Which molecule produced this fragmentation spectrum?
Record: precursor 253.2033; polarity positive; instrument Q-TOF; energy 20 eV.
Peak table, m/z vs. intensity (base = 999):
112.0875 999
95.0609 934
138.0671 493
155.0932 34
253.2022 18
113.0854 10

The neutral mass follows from [M+H]+ as 253.2033 - 1.0073 = 252.1960 Da.
With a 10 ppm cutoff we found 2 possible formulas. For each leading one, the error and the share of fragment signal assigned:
C10H25FN4O2 -0.5 ppm, 20%
C13H24N4O +4.0 ppm, 100%
Fragment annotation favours C13H24N4O, with a +4.0 ppm error and RDBE of 4.
Fragment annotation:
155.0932 C6H11N4O+, loss of C7H14
138.0671 C6H8N3O+, loss of C7H17N
112.0875 C5H10N3+, loss of C8H15NO
95.0609 C5H7N2+, loss of C8H18N2O
Fragment-to-structure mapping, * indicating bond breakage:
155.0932 *NC(=O)NCc1nccn1C
138.0671 *C(=O)NCc1nccn1C
112.0875 *NCc1nccn1C
95.0609 *Cc1nccn1C
We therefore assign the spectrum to CCC(CC)(CC)NC(=O)NCc1nccn1C, a compound of formula C13H24N4O.
